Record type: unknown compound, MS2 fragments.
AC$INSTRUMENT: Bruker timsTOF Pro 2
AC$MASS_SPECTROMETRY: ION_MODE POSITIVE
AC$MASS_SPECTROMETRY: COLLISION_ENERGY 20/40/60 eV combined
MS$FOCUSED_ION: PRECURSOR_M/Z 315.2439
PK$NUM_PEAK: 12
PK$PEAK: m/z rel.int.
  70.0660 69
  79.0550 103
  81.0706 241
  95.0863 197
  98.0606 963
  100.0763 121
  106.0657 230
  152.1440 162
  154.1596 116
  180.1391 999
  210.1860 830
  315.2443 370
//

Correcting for [M+H]+, the parent compound comes out at 315.2439 - 1.0073 = 314.2366 Da.
Accurate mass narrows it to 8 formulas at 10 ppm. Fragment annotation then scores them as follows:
C17H31FN2O2 -1.1 ppm, 93%
C20H30N2O +2.6 ppm, 98%
C13H27FN8 +7.5 ppm, 26%
C17H34N2OS -8.2 ppm, 93%
Top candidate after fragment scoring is C20H30N2O at +2.6 ppm with RDBE 7.
Explaining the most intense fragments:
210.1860 C13H24NO+, loss of C7H7N
180.1391 C11H18NO+, loss of C9H13N
106.0657 C7H8N+, loss of C13H23NO
98.0606 C5H8NO+, loss of C15H23N
81.0706 C6H9+, loss of C14H22N2O
Product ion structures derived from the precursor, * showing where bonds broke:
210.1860 *C(C)C(=O)N1CCCC1CC1CCCC1
180.1391 *C(=O)N1CCCC1CC1CCCC1
106.0657 *C(N)c1ccccc1
98.0606 *C(=O)N1CCCC1*
Structure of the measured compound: 3-amino-1-[2-(cyclopentylmethyl)pyrrolidin-1-yl]-2-methyl-3-phenylpropan-1-one, C20H30N2O, C1(CC2CCCN2C(=O)C(C)C(N)c2ccccc2)CCCC1.
